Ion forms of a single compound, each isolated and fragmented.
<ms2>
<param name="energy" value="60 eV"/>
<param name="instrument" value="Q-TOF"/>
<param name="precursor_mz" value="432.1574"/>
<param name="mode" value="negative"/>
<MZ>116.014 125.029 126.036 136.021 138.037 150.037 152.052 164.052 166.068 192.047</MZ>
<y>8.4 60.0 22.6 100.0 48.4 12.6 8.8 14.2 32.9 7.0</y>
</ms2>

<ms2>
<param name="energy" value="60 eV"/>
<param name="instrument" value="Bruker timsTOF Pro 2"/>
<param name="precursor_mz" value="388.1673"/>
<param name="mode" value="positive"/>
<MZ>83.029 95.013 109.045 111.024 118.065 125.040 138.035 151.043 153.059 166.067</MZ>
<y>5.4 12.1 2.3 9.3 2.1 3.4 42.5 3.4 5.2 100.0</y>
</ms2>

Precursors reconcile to 387.1592 from 432.1574 as [M+HCOO]-, 387.1600 from 388.1673 as [M+H]+.
Q: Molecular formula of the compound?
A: C20H22FN3O4
Q: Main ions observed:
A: from the [M+HCOO]- precursor, 166.068 C9H9FNO-; 138.037 C7H5FNO-; 136.021 C7H3FNO-; 126.036 C6H5FNO-; 125.029 C6H4FNO-
Q: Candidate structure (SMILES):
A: c12cc(F)ccc1N(CC(=O)NC1CCN(C(=O)c3ccco3)CC1)CCO2
